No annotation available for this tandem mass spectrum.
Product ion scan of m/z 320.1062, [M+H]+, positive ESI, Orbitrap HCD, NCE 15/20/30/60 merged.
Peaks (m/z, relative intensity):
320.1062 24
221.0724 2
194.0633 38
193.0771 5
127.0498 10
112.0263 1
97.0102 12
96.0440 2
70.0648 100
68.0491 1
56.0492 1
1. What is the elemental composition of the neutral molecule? C15H17N3O3S
2. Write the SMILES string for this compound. COc1nccnc1OC1CCN(C(=O)Cc2ccsc2)C1
